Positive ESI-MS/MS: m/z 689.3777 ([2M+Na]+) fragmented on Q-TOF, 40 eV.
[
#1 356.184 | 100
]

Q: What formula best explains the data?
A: C19H27NO4
